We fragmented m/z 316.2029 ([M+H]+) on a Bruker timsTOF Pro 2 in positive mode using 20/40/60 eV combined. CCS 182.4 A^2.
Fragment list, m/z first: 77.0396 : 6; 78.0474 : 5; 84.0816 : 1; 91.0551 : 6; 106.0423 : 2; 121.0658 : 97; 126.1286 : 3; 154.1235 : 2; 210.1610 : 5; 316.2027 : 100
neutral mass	315.1947
precursor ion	C18H26N3O2+
fragments	121.0658 C8H9O+; 91.0551 C7H7+; 77.0396 C6H5+
diagnostic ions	121.0658 = methoxybenzyl; 91.0551 = benzyl/tropylium; 77.0396 = phenyl
formula	C18H25N3O2
rdbe	8
groups	methoxy; tertiary amine; benzene ring; piperidine
smiles	CCCN1CCCC(c2nc(Cc3ccc(OC)cc3)no2)C1
